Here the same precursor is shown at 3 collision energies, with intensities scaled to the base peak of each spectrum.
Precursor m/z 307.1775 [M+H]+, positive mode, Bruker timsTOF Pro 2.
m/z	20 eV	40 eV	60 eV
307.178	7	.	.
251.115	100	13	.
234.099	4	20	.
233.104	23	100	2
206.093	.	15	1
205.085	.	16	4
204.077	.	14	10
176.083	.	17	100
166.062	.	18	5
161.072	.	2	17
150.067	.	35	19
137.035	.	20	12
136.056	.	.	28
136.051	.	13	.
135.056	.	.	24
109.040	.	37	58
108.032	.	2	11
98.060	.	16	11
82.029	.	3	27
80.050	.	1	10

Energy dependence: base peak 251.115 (C11H15N4O3+) at low CE -> 176.083 (C9H10N3O+) at high CE.
formula	C15H22N4O3
name	N-[(1-tert-butyl-5-oxopyrrolidin-3-yl)methyl]-6-methoxypyrimidine-4-carboxamide
smiles	COc1cc(C(=O)NCC2CC(=O)N(C(C)(C)C)C2)ncn1
